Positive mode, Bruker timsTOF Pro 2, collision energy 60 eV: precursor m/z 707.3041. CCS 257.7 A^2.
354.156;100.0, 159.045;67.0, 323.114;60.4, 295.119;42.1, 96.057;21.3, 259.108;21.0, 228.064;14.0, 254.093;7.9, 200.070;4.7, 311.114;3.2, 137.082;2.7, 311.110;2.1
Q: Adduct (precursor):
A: [2M+H]+
Q: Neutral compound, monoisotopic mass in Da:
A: 353.1488
Q: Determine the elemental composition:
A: C18H19N5O3
Q: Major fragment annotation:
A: 354.156 C18H20N5O3+, 323.114 C17H15N4O3+, 295.119 C16H15N4O2+, 159.045 C10H7O2+, 96.057 C4H6N3+
Q: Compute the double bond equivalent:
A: 12
Q: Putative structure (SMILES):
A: CNC(=O)C1Cn2c(C)nnc2CN1C(=O)c1cc2cccc(C)c2o1
